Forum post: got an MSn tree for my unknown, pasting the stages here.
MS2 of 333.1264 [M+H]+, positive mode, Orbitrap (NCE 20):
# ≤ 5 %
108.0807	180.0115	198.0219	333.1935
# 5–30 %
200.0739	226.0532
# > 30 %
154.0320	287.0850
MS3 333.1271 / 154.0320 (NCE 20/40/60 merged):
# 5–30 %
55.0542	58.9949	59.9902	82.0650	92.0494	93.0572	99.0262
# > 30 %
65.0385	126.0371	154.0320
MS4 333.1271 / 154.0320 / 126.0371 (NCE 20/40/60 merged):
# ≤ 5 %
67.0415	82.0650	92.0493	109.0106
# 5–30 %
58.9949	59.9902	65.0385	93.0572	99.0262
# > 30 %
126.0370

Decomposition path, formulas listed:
C17H21N2O3S+, minus C10H13NO2 gives C7H8NOS+, minus CO gives C6H8NS+
{"formula": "C17H20N2O3S", "smiles": "CCOC(=O)c1c(NC(=O)Nc2ccccc2C)sc(C)c1C"}
